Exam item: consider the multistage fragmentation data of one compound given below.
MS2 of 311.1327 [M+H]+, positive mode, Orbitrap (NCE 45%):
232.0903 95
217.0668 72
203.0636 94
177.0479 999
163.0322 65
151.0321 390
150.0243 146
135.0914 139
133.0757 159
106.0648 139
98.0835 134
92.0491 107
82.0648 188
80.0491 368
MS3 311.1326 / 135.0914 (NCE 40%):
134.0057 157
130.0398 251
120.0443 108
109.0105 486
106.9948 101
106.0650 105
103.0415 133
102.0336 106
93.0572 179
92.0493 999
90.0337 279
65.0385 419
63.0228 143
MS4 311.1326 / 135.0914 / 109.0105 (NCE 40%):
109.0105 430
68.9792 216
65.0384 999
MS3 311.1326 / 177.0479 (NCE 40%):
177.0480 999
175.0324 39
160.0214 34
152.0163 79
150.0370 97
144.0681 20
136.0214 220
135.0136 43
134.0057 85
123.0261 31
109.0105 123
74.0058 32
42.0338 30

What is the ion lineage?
C17H19N4S+, minus C9H8N2S gives C8H11N2+
C17H19N4S+, minus C8H10N2 gives C9H9N2S+
- Chemical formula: C17H18N4S
- Inferred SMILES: c1ccc2snc(N3CCN(Cc4ccncc4)CC3)c2c1
